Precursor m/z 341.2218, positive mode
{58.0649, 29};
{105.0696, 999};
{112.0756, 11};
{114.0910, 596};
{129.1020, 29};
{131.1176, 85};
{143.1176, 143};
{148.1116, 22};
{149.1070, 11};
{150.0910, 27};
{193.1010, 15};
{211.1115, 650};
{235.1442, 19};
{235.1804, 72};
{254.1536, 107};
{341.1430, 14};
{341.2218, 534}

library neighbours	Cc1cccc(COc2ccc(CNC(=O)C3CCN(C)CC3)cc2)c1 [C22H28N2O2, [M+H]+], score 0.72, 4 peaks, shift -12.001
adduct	[M+H]+
candidate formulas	C11H26F2N8O2 (-0.5 ppm), C21H28N2O2 (-1.6 ppm), C14H25FN8O (+2.9 ppm), C14H33FN4S2 (+4.3 ppm); 15 CHNOPSFCl formulas within 5 ppm
formula	C21H28N2O2
fragments	254.1536 C17H20NO+; 235.1804 C14H23N2O+; 211.1115 C15H15O+; 143.1176 C7H15N2O+; 131.1176 C6H15N2O+; 114.0910 C6H12NO+; 105.0696 C8H9+
rdbe	9
name	N-{2-[(4-methylbenzyl)oxy]benzyl}-2-(morpholin-4-yl)ethanamine
smiles	Cc1ccc(COc2ccccc2CNCCN2CCOCC2)cc1
instrument	Orbitrap ID-X
collision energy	20% (normalized)
